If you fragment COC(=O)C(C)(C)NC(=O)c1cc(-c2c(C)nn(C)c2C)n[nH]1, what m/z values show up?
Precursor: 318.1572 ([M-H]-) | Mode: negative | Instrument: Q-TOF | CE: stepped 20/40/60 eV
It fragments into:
|MZ|norm. int. [%]|
|:-:|:-:|
|286.131|100|
|318.158|77|
|258.137|49|
|242.142|18|
|175.100|17|
|200.094|12|
|271.107|10|
|201.114|7|
|217.110|7|
|268.121|5|
|134.073|4|
|160.075|3|
|186.092|2|
Ion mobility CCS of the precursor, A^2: 188.1
